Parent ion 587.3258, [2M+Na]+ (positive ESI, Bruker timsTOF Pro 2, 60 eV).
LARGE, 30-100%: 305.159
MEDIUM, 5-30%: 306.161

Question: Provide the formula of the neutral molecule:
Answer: C13H22N4O3
Question: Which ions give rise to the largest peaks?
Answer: 305.159 C13H22N4NaO3+
Question: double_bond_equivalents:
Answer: 5
